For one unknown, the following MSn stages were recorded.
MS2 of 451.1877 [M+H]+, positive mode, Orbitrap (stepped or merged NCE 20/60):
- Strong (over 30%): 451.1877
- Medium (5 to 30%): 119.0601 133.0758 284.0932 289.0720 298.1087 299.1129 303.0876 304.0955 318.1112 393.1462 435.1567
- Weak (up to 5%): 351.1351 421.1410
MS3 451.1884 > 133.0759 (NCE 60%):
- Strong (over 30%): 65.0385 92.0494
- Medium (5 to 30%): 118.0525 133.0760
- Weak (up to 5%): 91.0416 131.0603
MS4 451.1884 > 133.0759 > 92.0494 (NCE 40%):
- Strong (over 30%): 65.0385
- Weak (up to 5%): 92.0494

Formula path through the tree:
C26H23N6O2+ -(C18H14N4O2)-> C8H9N2+ -(C2H3N)-> C6H6N+
1. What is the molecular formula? C26H22N6O2
2. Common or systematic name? 1-(3,5-dimethoxyphenyl)-3-(1-methyl-1H-benzimidazol-2-yl)-1H-pyrrolo[2,3-b]quinoxalin-2-amine
3. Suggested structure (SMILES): COc1cc(OC)cc(-n2c(N)c(-c3nc4ccccc4n3C)c3nc4ccccc4nc32)c1
